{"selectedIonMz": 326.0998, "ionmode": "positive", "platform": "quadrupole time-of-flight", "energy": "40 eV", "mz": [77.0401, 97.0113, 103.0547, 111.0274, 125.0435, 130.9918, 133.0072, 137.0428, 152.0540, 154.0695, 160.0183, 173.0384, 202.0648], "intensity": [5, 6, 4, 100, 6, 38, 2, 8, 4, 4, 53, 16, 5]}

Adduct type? [M+H]+. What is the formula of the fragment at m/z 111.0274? C6H7S+. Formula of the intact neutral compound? C14H19N3O2S2. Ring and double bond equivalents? 7. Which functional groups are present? sulfonamide, thiophene, pyrazole. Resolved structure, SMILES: CC1c2ccsc2CCN1S(=O)(=O)c1cnn(C(C)C)c1.
